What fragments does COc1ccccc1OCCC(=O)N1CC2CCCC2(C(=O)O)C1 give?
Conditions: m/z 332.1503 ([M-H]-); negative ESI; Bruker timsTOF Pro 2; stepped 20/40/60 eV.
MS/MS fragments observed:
70.0295:2[C3H4NO-] 108.0214:91[C6H4O2-] 123.0446:47[C7H7O2-] 164.1076:15[C10H14NO-] 208.0980:100[C11H14NO3-] 332.1500:20[C18H22NO5-]
Collision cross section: 194.0
